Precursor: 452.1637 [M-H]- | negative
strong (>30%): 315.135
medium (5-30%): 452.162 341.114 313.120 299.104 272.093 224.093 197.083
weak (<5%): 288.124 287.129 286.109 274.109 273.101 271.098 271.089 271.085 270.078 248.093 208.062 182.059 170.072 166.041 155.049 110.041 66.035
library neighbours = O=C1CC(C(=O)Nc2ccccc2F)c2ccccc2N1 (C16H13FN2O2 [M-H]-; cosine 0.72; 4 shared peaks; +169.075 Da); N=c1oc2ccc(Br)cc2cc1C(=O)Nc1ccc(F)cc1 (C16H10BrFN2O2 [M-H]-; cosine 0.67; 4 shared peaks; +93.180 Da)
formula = C25H20FN7O
precursor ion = C25H19FN7O-
smiles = Cn1cc(-c2ccc3c(Nc4cccc(NC(=O)Nc5cccc(F)c5)c4)ncnc3c2)cn1
name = SP-96
instrument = Orbitrap ID-X, MSn scans merged into one pseudo-MS2
collision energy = stepped or merged NCE 20/30/40/60
